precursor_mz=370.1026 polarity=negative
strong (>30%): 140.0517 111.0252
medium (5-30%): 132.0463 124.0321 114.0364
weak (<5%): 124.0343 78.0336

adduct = [M+HCOO]-
candidate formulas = C11H20ClN3O6 (+1.0 ppm), C15H14F3N3O2 (+1.8 ppm), C9H16F5N3O4 (-5.2 ppm), C13H13F6N3 (+9.3 ppm); 59 CHNOPSFCl formulas within 10 ppm
formula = C15H14F3N3O2
fragments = 140.0517 C7H7FNO-, 111.0252 C6H4FO-, 78.0336 C5H4N-
smiles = N(Cc1c(F)cccc1OC(F)F)C(=O)NCc1ccncc1
name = 3-{[2-(difluoromethoxy)-6-fluorophenyl]methyl}-1-[(pyridin-4-yl)methyl]urea
instrument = Bruker timsTOF Pro 2
collision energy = 60 eV
ccs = 179.3
